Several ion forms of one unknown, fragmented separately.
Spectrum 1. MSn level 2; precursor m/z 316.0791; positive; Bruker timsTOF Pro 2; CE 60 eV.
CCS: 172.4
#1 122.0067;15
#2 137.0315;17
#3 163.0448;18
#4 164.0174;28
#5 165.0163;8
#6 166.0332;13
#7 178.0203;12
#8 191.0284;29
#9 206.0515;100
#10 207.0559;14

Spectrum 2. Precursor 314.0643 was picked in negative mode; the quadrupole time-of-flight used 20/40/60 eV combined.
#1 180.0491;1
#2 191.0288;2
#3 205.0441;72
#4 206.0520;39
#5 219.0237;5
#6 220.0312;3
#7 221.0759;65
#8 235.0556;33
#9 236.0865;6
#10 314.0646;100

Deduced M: 315.0718 from 316.0791 as [M+H]+; 315.0716 from 314.0643 as [M-H]-.
Identify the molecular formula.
C12H17N3O3S2
Give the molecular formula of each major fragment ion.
from the [M+H]+ precursor, 206.0515 C10H10N2OS+; 191.0284 C9H7N2OS+
Propose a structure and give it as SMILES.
CNS(=O)(=O)Cc1nc2sc(C(C)(C)C)cc2c(=O)[nH]1
